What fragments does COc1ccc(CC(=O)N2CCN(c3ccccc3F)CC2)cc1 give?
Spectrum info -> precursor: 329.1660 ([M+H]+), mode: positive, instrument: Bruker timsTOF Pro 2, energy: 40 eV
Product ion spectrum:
77.038 <33> "C6H5+", 91.055 <37> "C7H7+", 121.065 <999> "C8H9O+", 138.072 <507> "C8H9FN+", 179.098 <46> "C10H12FN2+", 181.114 <481> "C10H14FN2+"
Collision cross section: 182.2
